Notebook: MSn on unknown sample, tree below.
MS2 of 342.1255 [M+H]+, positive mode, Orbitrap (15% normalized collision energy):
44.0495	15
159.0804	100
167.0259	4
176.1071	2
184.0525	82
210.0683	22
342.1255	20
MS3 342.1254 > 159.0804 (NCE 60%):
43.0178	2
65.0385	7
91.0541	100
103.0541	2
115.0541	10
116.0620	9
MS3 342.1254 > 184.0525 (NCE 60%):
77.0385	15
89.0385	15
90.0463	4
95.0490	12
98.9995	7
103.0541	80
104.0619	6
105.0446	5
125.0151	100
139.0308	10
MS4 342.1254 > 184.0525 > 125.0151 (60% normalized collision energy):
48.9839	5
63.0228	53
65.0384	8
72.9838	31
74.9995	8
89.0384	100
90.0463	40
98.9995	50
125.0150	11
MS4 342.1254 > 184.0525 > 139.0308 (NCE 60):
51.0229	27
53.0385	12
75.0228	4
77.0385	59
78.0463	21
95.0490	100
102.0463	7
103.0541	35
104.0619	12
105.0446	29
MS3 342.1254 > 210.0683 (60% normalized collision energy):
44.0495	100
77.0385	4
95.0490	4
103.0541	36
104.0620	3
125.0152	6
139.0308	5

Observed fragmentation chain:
C20H21ClNO2+ -(C9H10ClNO)-> C11H11O+
C20H21ClNO2+ -(C11H10O)-> C9H11ClNO+ -(C2H5NO)-> C7H6Cl+
C20H21ClNO2+ -(C11H10O)-> C9H11ClNO+ -(CH3NO)-> C8H8Cl+
C20H21ClNO2+ -(C9H8O)-> C11H13ClNO+
Candidate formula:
C20H20ClNO2
Putative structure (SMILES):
c1c(CC(C)NC(=O)CCc2cccc(Cl)c2)oc2ccccc12
Can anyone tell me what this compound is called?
N-[1-(1-benzofuran-2-yl)propan-2-yl]-3-(3-chlorophenyl)propanamide
